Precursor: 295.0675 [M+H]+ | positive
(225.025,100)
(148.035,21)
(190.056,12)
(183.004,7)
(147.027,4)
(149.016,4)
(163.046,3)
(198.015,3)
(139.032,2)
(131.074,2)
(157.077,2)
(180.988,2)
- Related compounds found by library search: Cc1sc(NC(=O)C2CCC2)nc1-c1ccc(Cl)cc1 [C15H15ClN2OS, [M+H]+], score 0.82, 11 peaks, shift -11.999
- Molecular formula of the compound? C14H15ClN2OS
- Interpreted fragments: 225.025 C10H10ClN2S+; 190.056 C10H10N2S+; 149.016 C7H5N2S+
- Title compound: N-[4-(4-chlorophenyl)-5-methyl-1,3-thiazol-2-yl]-2-methylpropanamide
- Proposed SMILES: Cc1sc(NC(=O)C(C)C)nc1-c1ccc(Cl)cc1
- Instrument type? Bruker timsTOF Pro 2
- Energy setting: 40 eV
- CCS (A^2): 171.8
